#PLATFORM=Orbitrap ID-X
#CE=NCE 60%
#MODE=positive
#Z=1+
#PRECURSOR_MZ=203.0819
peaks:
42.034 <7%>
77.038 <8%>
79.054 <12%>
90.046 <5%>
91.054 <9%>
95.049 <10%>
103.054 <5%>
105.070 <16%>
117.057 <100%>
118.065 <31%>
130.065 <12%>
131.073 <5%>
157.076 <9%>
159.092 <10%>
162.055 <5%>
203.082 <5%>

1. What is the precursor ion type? [M+H]+
2. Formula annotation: C11H10N2O2
3. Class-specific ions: 77.038 = phenyl
4. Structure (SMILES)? Cc1cc(-n2ccnc2)ccc1C(=O)O
